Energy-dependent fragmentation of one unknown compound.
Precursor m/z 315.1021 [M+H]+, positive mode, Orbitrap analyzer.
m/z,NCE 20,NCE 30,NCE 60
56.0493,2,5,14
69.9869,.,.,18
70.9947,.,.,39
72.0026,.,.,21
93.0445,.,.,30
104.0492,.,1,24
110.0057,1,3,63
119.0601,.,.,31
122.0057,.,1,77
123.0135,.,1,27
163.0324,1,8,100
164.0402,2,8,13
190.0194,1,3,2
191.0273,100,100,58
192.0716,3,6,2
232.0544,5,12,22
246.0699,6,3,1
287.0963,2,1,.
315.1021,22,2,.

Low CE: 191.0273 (C9H7N2OS+) most intense. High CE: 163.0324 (C8H7N2S+) most intense.
Question: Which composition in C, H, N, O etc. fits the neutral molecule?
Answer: C14H14N6OS
Question: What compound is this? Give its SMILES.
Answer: Cc1nc(-n2cccc2)sc1C(=O)N1CC(n2ccnn2)C1
